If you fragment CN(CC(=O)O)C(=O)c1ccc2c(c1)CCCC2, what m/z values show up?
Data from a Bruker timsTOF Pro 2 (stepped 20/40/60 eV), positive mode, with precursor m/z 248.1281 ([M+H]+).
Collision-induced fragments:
m/e	RA	Annotation
159.0813	100	C11H11O+
91.0553	33	C7H7+
131.0864	15	C10H11+
116.0628	12	C9H8+
115.0551	9	C9H7+
129.0706	7	C10H9+
128.0629	3	C10H8+
CCS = 159.1
